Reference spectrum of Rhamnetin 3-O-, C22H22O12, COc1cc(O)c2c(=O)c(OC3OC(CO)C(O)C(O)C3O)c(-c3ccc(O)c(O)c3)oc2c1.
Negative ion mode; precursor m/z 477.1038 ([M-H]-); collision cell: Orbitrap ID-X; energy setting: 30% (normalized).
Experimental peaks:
strong (>30%): 314.041 [C16H10O7-] 315.049 [C16H11O7-]
medium (5-30%): 477.102 [C22H21O12-]
weak (<5%): 299.019 [C15H7O7-]
